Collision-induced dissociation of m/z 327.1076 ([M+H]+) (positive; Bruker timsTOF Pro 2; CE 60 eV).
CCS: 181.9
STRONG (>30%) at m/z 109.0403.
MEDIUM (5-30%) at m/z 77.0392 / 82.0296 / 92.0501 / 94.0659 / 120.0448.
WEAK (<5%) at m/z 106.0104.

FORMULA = C14H13F3N4O2
SMILES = Cc1[nH]ncc1C(=O)Nc1ccc(C(=O)NCC(F)(F)F)cc1
